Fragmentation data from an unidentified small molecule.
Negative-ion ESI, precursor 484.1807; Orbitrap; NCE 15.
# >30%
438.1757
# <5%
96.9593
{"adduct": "[M+HCOO]-", "formula": "C20H24F3N5O3", "smiles": "Cn1nc(C2CCN(CC(=O)Nc3ccc(OC(F)(F)F)cc3)CC2)n(C2CC2)c1=O"}
